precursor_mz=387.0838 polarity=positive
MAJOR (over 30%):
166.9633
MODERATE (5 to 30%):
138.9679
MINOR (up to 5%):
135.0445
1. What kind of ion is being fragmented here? [M+H]+
2. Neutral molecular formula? C19H18N2O3S2
3. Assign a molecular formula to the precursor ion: C19H19N2O3S2+
4. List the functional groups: carboxylic acid; amide; tertiary amine; benzene ring; piperazine; thiophene
5. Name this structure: 4-[(4-{thieno[3,2-b]thiophene-2-carbonyl}piperazin-1-yl)methyl]benzoic acid
6. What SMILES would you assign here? O=C(O)c1ccc(CN2CCN(C(=O)c3cc4sccc4s3)CC2)cc1
7. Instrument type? Bruker timsTOF Pro 2
8. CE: 40 eV
9. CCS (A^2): 199.1
